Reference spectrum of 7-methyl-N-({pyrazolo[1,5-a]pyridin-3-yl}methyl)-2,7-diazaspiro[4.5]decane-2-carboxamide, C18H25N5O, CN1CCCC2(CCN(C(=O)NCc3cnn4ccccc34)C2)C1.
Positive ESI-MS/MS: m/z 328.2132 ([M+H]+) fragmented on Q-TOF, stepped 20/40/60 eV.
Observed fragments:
131.061,1.00 "C8H7N2+"
104.050,0.16 "C7H6N+"
181.134,0.12 "C10H17N2O+"
119.061,0.10 "C7H7N2+"
210.160,0.06 "C11H20N3O+"
78.034,0.05 "C5H4N+"
